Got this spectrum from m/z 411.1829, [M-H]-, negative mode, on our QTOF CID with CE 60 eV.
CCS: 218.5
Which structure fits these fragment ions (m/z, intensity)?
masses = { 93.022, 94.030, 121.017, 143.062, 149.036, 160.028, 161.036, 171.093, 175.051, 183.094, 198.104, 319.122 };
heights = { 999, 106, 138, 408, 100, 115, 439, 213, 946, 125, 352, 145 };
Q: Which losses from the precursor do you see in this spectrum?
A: C7H8 (toluene) to 319.122
Q: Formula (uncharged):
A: C25H24N4O2
Q: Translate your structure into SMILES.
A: O=C(c1ccc(OCc2ccccc2)nc1)N1CCC(c2nc3ccccc3[nH]2)CC1
